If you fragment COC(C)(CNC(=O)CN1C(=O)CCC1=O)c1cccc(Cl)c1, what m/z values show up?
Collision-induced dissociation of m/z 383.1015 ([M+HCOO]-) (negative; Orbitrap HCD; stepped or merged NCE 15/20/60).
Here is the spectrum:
44.9977[100];
61.9878[7];
84.0085[8];
98.0241[12];
337.0953[89]
